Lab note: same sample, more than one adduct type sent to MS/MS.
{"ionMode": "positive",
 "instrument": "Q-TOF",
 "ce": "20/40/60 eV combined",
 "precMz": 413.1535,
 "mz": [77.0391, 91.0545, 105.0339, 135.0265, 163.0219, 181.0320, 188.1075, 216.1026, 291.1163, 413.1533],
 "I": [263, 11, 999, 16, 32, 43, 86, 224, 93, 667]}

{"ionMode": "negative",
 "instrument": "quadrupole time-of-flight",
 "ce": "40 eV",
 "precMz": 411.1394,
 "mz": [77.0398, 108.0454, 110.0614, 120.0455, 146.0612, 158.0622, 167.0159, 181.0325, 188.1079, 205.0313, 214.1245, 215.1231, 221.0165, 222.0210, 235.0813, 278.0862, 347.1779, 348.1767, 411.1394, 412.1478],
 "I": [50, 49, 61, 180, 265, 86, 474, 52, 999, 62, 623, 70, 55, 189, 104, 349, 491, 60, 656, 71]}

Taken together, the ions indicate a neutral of 412.1462 from 413.1535 as [M+H]+, 412.1467 from 411.1394 as [M-H]-.
formula	C22H24N2O4S
fragments	from the [M-H]- precursor, 347.1779 C22H23N2O2-; 278.0862 C14H16NO3S-; 214.1245 C14H16NO-; 188.1079 C12H14NO-; 167.0159 C8H7O2S-
smiles	C1CCC(C(=O)NCc2ccc3c(c2)CCS3(=O)=O)CN1C(=O)c1ccccc1
